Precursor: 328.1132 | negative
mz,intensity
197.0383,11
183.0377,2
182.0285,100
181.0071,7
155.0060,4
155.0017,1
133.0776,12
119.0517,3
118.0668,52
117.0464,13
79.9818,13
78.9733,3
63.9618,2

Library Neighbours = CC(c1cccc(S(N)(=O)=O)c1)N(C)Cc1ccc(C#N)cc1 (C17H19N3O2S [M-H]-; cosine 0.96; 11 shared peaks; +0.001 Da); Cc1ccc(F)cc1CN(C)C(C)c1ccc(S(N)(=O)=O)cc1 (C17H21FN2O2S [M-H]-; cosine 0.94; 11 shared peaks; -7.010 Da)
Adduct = [M-H]-
Candidate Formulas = C11H18F3N3O5 (+1.9 ppm), C17H19N3O2S (+2.1 ppm), C19H20ClNO2 (+6.7 ppm); 54 CHNOPSFCl formulas within 10 ppm
Formula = C17H19N3O2S
Fragments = 197.0383 C8H9N2O2S-; 182.0285 C8H8NO2S-; 155.0060 C6H5NO2S-; 133.0776 C8H9N2-; 118.0668 C8H8N-; 79.9818 H2NO2S-
Rdbe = 10
Smiles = CC(c1cccc(S(N)(=O)=O)c1)N(C)Cc1ccccc1C#N
Instrument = Bruker timsTOF Pro 2
Collision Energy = 60 eV
Ccs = 178.2
